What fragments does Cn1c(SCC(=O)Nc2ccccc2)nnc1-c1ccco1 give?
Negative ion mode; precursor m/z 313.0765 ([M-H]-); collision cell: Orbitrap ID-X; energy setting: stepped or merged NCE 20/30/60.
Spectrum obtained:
Abundant, 30-100%: 180.0234 [C7H6N3OS-]
Less abundant, 5-30%: 55.0299, 57.9754 [CNS-], 148.0517 [C7H6N3O-], 239.0934, 313.0755 [C15H13N4O2S-]
Low abundance, 0-5%: 152.0289 [C6H6N3S-], 164.0170 [C8H6NOS-], 165.0003 [C6H3N3OS-], 194.0388 [C8H8N3OS-]
